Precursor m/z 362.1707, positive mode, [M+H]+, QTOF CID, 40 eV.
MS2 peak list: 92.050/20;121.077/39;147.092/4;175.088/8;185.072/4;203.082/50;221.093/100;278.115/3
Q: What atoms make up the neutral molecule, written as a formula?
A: C18H23N3O5
Q: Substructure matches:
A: carboxylic acid, amide, lactam, pyridine
Q: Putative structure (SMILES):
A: O1CCC(N(CC(=O)O)C(=O)C2CC(=O)N(Cc3ccccn3)C2)CC1
